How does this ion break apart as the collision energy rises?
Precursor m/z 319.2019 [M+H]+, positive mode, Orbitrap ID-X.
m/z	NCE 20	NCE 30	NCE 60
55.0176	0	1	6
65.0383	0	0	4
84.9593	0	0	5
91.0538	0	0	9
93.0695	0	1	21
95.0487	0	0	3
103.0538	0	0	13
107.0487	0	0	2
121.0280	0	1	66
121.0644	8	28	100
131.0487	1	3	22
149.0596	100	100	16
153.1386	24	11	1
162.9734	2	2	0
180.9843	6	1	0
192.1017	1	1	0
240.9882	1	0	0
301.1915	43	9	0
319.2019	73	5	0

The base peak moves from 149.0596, C9H9O2+, at the lowest energy to 121.0644, C8H9O+, at the highest.
Fragments: 301.1915 C18H25N2O2+, 153.1386 C9H17N2+, 149.0596 C9H9O2+, 131.0487 C9H7O+, 121.0644 C8H9O+, 121.0280 C7H5O2+, 103.0538 C8H7+, 93.0695 C7H9+
Formula: C18H26N2O3
Smiles: CCOc1ccccc1C(=O)N1CCN(CC(O)C2CC2)CC1
Name: (4-(2-cyclopropyl-2-hydroxyethyl)piperazin-1-yl)(2-ethoxyphenyl)methanone
